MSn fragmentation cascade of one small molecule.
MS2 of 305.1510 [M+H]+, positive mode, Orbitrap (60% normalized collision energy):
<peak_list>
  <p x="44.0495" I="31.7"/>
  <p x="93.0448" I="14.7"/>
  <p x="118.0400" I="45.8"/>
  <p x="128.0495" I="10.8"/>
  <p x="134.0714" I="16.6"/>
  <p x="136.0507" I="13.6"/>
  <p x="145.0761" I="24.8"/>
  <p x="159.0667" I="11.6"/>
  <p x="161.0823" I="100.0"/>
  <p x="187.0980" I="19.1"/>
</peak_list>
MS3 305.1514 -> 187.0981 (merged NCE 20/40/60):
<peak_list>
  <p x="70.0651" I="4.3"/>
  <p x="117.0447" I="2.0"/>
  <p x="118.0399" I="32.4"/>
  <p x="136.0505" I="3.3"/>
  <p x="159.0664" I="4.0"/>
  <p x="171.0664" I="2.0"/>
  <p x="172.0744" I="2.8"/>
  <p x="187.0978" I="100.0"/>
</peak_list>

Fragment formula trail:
C17H17N6+ -(C7H6N2)-> C10H11N4+
{"formula": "C17H16N6", "smiles": "c1cccc(C#N)c1N1CCN(c2ncnc3[nH]ccc23)CC1"}
